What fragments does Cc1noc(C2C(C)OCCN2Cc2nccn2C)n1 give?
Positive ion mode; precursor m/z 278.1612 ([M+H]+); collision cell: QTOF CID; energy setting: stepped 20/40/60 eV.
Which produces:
[95.0612,100] (C5H7N2+)
[97.0768,2] (C5H9N2+)
[112.0763,8] (C6H10NO+)
[194.1293,26] (C10H16N3O+)
[196.1087,2] (C9H14N3O2+)
[278.1618,8] (C13H20N5O2+)
